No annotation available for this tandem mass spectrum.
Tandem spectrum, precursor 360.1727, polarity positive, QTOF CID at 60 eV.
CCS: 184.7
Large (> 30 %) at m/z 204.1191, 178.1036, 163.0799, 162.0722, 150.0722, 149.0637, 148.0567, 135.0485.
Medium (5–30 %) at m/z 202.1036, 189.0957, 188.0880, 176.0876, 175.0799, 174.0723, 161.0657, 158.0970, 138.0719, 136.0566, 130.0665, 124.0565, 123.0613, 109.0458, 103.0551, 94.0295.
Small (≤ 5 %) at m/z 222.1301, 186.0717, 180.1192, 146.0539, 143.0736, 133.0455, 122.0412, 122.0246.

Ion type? [M+H]+. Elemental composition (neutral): C19H22FN3O3. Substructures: amide, phenol, alcohol, aniline nitrogen, benzene ring, pyridine, piperidine. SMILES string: CC(NC(=O)c1ncccc1O)c1cc(F)ccc1N1CCC(O)CC1.
